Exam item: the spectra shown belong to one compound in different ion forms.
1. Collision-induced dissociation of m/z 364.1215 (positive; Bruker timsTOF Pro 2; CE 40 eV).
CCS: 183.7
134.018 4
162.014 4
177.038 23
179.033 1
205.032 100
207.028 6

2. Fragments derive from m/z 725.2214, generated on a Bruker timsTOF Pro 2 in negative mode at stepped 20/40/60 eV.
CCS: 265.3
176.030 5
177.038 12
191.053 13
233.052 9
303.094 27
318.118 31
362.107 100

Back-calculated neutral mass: 363.1142 from 364.1215 as [M+H]+, 363.1143 from 725.2214 as [2M-H]-.
- What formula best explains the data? C18H21NO5S
- Fragment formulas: from the [2M-H]- precursor, 362.107 C18H20NO5S-, 318.118 C17H20NO3S-, 177.038 C10H9OS-, 176.030 C10H8OS-
- Compound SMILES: C1CC(N(CC(=O)O)C(=O)c2sc3ccc(OC)cc3c2C)CCO1
